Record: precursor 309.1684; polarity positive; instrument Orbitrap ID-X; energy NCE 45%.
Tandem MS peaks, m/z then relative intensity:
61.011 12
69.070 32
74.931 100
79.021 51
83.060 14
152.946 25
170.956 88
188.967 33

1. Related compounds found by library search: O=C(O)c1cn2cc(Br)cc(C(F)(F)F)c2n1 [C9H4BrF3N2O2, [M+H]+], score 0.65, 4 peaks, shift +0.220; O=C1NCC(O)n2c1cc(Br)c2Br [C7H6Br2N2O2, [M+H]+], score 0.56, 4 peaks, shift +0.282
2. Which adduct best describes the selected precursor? [M+Na]+
3. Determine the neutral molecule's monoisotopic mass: 286.1794
4. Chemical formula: C16H22N4O
5. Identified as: N-(1,5-dimethyl-1H-1,2,4-triazol-3-yl)-4-(2-methylbutan-2-yl)benzamide
6. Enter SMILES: CCC(C)(C)c1ccc(C(=O)Nc2nc(C)n(C)n2)cc1
